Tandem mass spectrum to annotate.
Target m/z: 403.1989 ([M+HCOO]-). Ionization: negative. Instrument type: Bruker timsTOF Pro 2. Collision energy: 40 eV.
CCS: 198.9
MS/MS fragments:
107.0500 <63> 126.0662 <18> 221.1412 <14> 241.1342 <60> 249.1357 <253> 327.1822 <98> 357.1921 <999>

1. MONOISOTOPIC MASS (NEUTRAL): 358.2005
2. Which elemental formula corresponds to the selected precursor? C20H27N4O5-
3. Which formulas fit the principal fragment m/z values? 357.1921 C19H25N4O3-, 327.1822 C18H23N4O2-, 249.1357 C12H17N4O2-, 107.0500 C7H7O-
4. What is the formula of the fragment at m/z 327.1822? C18H23N4O2-
5. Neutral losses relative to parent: CH2O2 (formic acid from the adduct) to 357.1921
6. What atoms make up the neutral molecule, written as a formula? C19H26N4O3
7. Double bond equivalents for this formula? 9
8. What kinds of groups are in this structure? amide; alcohol; benzene ring
9. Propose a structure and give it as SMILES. Cn1nc(CC2CCCCC2NC(=O)c2cccc(CO)c2)n(C)c1=O
